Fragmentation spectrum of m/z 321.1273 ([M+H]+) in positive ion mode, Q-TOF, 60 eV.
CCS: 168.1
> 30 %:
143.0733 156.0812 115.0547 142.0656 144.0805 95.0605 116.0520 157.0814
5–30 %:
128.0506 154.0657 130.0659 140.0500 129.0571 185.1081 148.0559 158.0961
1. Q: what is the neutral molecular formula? C16H20N2O3S
2. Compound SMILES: CCN(Cc1ccc2ccccc2n1)C(=O)C(C)S(C)(=O)=O
